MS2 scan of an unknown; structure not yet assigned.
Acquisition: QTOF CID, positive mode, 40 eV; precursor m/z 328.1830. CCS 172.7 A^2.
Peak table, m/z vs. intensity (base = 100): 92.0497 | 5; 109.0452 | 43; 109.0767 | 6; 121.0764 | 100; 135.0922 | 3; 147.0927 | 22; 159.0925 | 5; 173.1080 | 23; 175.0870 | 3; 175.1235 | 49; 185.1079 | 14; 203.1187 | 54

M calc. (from [M+H]+): 328.1830 - 1.0073 = 327.1757 Da
At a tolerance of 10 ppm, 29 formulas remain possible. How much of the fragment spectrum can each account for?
C16H23F2N3O2 -0.3 ppm, 89%
C19H22FN3O +3.2 ppm, 93%
C16H26FN3OS -7.1 ppm, 89%
C12H19F2N9 +7.9 ppm, 76%
C19H22FN3O explains the most fragment signal, so it is taken as the formula (+3.2 ppm, 10 rings plus double bonds).
Explaining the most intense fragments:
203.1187 C12H15N2O+, loss of C7H8FN
185.1079 C12H13N2+, loss of C7H10FNO
175.1235 C11H15N2+, loss of C8H8FNO
121.0764 C7H9N2+, loss of C12H14FNO
109.0452 C7H6F+, loss of C12H17N3O; fluorobenzyl
Structural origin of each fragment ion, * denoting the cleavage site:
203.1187 *C(=O)C1CCN(c2cccc(C)n2)CC1
175.1235 *C1CCN(c2cccc(C)n2)CC1
109.0452 *Cc1ccc(F)cc1
Annotated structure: N-[(4-fluorophenyl)methyl]-1-(6-methylpyridin-2-yl)piperidine-4-carboxamide (C19H22FN3O), Cc1cccc(N2CCC(C(=O)NCc3ccc(F)cc3)CC2)n1
